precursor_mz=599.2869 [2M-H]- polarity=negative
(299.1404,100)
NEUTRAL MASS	300.1474
FORMULA	C17H20N2O3
FRAGMENTS	299.1404 C17H19N2O3-
INSTRUMENT	Bruker timsTOF Pro 2
COLLISION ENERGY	40 eV
CCS	248.1
